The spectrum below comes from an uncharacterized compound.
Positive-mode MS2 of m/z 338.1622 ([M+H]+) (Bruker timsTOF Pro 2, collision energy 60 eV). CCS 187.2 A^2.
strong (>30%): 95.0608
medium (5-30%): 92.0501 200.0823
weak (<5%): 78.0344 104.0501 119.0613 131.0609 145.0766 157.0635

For [M+H]+ the neutral molecule weighs 338.1622 - 1.0073 = 337.1549.
Of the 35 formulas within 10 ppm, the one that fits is C18H19N5O2 (+3.1 ppm, RDBE 12).
Identify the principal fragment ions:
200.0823 C11H10N3O+, loss of C7H10N2O
131.0609 C8H7N2+, loss of C10H13N3O2
119.0613 C7H7N2+, loss of C11H13N3O2
95.0608 C5H7N2+, loss of C13H13N3O2
92.0501 C6H6N+, loss of C12H14N4O2
Substructure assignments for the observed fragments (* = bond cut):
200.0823 *C(=O)c1ccc(-n2nc(C)cc2C)nc1
95.0608 *n1nc(C)cc1C
92.0501 *c1ccc(C)nc1*
Answer: C18H19N5O2, COc1ccc(C)nc1NC(=O)c1ccc(-n2nc(C)cc2C)nc1
